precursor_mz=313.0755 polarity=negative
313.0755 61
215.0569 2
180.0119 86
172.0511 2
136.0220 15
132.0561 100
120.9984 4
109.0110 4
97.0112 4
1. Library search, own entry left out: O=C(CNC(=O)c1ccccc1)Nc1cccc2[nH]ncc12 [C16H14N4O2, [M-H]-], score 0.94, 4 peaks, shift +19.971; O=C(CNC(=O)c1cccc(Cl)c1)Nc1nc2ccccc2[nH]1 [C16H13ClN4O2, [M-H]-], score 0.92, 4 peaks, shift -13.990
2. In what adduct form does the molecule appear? [M-H]-
3. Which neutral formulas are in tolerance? C13H16FN2O4P (-1.3 ppm), C17H15ClN2O2 (+1.8 ppm), C15H14N4O2S (-3.1 ppm), C9H19ClN4O4S (+3.9 ppm), C11H16F2O8 (+4.6 ppm); 32 CHNOPSFCl formulas within 5 ppm
4. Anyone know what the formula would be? C15H14N4O2S
5. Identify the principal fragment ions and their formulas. 180.0119 C8H6NO2S-, 136.0220 C7H6NS-, 132.0561 C7H6N3-, 120.9984 C6H3NS-, 109.0110 C6H5S-, 97.0112 C5H5S-
6. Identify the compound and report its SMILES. c1(NC(=O)CNC(=O)c2sccc2C)nc2ccccc2[nH]1
7. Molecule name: N-(1H-1,3-BENZODIAZOL-2-YL)-2-[(3-METHYLTHIOPHEN-2-YL)FORMAMIDO]ACETAMIDE
8. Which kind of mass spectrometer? Orbitrap ID-X
9. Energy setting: NCE 20/30/60 merged
